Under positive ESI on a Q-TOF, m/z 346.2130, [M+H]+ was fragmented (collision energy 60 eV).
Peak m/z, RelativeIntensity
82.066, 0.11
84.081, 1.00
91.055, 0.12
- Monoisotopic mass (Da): 345.2052
- Calculated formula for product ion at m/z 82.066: C5H8N+
- Can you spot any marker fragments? 91.055 = benzyl/tropylium
- Anyone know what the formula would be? C19H27N3O3
- Substructures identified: amide; tertiary amine; benzene ring; piperazine; pyrrolidine
- Elucidated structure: CN1CCCC1C(=O)N1CCN(C(=O)COCc2ccccc2)CC1
